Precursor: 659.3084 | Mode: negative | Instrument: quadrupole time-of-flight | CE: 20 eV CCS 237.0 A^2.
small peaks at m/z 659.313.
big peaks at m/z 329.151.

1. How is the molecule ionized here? [2M-H]-
2. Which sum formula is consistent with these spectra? C18H22N2O4
3. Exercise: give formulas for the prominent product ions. 329.151 C18H21N2O4-
